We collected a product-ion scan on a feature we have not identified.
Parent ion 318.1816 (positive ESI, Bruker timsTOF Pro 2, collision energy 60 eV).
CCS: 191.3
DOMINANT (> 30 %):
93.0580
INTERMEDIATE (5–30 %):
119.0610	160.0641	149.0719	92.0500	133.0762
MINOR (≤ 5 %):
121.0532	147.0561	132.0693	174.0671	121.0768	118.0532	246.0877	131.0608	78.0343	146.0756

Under [M+H]+, neutral M equals 318.1816 - 1.0073 = 317.1743 Da.
Mass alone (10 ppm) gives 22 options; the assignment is C17H23N3O3, error +1.2 ppm, RDBE 8.
Here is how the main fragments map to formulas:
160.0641 C9H8N2O+, loss of C8H16NO2
149.0719 C8H9N2O+, loss of C9H15NO2
119.0610 C7H7N2+, loss of C10H17NO3
93.0580 C6H7N+, loss of C11H17N2O3
92.0500 C6H6N+, loss of C11H18N2O3
Structural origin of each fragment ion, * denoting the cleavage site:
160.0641 *c1coc(-c2ccnc(C)c2)n1
93.0580 *c1ccnc(C)c1
92.0500 *c1ccnc(C)c1
These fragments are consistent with N-(2-methoxy-4-methylpentyl)-2-(2-methylpyridin-4-yl)-1,3-oxazole-4-carboxamide, C17H23N3O3 (COC(CNC(=O)c1coc(-c2ccnc(C)c2)n1)CC(C)C).
